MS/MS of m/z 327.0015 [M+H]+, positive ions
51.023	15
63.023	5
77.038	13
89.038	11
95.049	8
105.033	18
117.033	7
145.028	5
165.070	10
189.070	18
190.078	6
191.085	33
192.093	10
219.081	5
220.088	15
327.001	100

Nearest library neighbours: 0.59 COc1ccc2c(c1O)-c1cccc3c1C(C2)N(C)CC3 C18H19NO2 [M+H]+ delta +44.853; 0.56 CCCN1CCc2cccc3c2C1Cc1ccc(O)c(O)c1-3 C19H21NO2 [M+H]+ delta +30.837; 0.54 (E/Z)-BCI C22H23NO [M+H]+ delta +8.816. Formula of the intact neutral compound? C17H11BrO2. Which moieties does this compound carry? benzene ring; aryl bromide. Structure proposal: O=c1cc(-c2ccccc2)oc(-c2ccccc2)c1Br. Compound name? 3-bromo-2,6-diphenyl-4H-pyran-4-one. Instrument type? Orbitrap ID-X, MSn scans merged into one pseudo-MS2. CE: merged NCE 20/40/60.
